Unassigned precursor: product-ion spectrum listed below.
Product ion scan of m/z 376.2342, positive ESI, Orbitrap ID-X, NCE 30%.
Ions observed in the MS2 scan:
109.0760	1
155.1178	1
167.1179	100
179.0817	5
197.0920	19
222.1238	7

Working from [M+H]+: M = 376.2342 - 1.0073 = 375.2269 Da.
Candidate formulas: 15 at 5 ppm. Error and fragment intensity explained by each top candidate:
C19H29N5O3 -0.3 ppm, 100%
C14H30ClN9O +2.0 ppm, 100%
C13H30N9O2P +2.4 ppm, 100%
C16H30FN5O4 -3.4 ppm, 92%
C17H34N3O4P -4.7 ppm, 92%
Rather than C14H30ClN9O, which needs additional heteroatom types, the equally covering C19H29N5O3 is selected (-0.3 ppm, RDBE 8).
Fragment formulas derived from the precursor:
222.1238 C11H16N3O2+, loss of C8H14N2O
179.0817 C9H11N2O2+, loss of C10H19N3O
167.1179 C9H15N2O+, loss of C10H15N3O2
Structure: [nH]1nc(C(=O)N(C)Cc2c(C)nn(CCOC)c2C)c2c1C(C)OC(C)C2 (C19H29N5O3).
